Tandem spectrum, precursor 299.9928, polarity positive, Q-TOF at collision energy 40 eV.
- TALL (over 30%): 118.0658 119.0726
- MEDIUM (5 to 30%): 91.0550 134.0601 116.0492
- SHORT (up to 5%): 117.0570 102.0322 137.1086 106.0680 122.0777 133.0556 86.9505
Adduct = [M+H]+
Formula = C12H10ClNO2S2
Diagnostic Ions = 91.0550 = benzyl/tropylium
Groups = aniline nitrogen; sulfonamide; benzene ring; thiophene; aryl chloride
Smiles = c1cccc2c1CCN2S(=O)(=O)c1ccc(Cl)s1
